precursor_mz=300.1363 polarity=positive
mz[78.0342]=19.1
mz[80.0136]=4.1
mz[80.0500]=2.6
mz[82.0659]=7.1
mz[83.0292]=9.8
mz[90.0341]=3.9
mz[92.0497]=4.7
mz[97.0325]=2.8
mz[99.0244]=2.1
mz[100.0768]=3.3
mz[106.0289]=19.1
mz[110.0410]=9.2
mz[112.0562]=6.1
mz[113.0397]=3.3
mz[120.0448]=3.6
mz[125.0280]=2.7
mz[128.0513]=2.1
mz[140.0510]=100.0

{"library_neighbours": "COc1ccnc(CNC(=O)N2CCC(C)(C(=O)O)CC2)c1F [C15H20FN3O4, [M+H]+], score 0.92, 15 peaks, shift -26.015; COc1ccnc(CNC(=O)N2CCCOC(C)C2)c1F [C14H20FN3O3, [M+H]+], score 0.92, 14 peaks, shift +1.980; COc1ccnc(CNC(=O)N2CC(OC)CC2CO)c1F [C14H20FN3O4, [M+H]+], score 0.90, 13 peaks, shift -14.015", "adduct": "[M+H]+", "formula": "C13H18FN3O4", "rdbe": "6", "smiles": "COc1ccnc(CNC(=O)N2CC(O)CC2CO)c1F", "instrument": "Bruker timsTOF Pro 2", "collision_energy": "60 eV", "ccs": "165.8"}
